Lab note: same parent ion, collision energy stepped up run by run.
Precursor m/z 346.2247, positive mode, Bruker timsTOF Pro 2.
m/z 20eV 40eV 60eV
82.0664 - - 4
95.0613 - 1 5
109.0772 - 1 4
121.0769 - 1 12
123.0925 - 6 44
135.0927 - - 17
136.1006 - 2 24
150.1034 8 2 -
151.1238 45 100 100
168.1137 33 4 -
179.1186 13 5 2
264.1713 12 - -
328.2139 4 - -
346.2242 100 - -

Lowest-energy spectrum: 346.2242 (C18H28N5O2+) on top. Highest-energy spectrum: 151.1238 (C9H15N2+) on top.
1. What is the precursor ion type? [M+H]+
2. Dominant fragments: 264.1713 C14H22N3O2+; 179.1186 C10H15N2O+; 168.1137 C8H14N3O+; 151.1238 C9H15N2+; 136.1006 C8H12N2+; 135.0927 C8H11N2+; 123.0925 C7H11N2+; 121.0769 C7H9N2+
3. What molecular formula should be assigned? C18H27N5O2
4. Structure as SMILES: CCc1nn(C)c(CC)c1CC(=O)NC1CCOC1c1cnn(C)c1
